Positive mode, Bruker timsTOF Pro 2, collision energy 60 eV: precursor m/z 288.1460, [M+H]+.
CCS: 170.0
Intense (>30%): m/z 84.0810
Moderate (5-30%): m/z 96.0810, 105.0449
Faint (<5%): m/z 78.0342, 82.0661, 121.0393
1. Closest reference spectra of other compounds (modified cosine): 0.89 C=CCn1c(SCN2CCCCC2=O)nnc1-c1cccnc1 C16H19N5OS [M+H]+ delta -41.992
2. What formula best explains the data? C14H17N5O2
3. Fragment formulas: 121.0393 C6H5N2O+; 96.0810 C6H10N+; 84.0810 C5H10N+; 78.0342 C5H4N+
4. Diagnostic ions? 84.0810 = tetrahydropyridinium (piperidine type)
5. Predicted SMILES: NC(=O)C1CCCCN1Cc1nc(-c2cccnc2)no1
6. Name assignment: 1-{[3-(pyridin-3-yl)-1,2,4-oxadiazol-5-yl]methyl}piperidine-2-carboxamide
